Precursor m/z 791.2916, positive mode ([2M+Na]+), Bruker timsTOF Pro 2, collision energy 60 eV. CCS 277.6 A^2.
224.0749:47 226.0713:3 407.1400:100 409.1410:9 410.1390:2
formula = C21H24N2O3S
precursor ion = C42H48N4NaO6S2+
groups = amide, sulfonamide, benzene ring, piperidine
smiles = CC1Cc2ccccc2N1C(=O)C1CCCCN1S(=O)(=O)c1ccccc1
